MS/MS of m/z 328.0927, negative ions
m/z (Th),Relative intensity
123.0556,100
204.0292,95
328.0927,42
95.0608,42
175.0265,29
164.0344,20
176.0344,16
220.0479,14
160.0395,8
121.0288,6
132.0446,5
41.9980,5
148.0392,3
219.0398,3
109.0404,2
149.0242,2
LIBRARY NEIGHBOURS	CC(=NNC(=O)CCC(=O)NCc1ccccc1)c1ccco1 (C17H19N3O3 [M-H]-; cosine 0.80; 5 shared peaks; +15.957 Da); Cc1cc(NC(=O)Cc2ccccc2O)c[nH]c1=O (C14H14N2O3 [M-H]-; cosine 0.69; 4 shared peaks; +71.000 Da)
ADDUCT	[M-H]-
FORMULA	C16H15N3O5
FRAGMENTS	220.0479 C10H8N2O4-; 204.0292 C10H6NO4-; 176.0344 C9H6NO3-; 175.0265 C9H5NO3-; 164.0344 C8H6NO3-; 160.0395 C9H6NO2-; 123.0556 C6H7N2O-; 95.0608 C5H7N2-
DIAGNOSTIC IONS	41.9980 = cyanate
SMILES	CC(=NNC(=O)CNC(=O)c1ccc2c(c1)OCO2)c1ccco1
INSTRUMENT	Orbitrap ID-X
COLLISION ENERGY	NCE 30
